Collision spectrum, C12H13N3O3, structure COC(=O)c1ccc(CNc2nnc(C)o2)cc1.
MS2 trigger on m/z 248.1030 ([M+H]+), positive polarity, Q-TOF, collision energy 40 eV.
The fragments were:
strong (>30%): 121.065 [C8H9O+]
medium (5-30%): 149.060 [C9H9O2+] 91.055 [C7H7+] 118.042 77.039 [C6H5+] 90.047 [C7H6+]
weak (<5%): 106.042
CCS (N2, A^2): 157.3
